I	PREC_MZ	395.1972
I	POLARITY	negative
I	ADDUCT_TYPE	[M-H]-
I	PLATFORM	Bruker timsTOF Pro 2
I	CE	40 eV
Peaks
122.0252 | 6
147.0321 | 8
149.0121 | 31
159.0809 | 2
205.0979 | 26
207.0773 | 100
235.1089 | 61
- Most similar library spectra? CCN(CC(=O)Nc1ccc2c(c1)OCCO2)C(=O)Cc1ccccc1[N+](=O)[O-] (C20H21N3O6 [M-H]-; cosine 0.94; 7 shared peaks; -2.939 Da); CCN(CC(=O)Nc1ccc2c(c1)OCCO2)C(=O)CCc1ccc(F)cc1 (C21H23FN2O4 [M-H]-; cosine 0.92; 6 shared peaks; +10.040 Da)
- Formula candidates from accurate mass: C23H28N2O4 (-1.1 ppm), C14H30FN6O4P (-1.4 ppm), C23H31ClF2O (+3.3 ppm), C17H33ClN2O6 (+4.4 ppm), C12H29F4N6O2P (+4.8 ppm); 74 CHNOPSFCl formulas within 10 ppm
- Which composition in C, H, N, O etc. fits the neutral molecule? C23H28N2O4
- Candidate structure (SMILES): CCN(CC(=O)Nc1ccc2c(c1)OCCO2)C(=O)CCc1ccc(C)cc1C
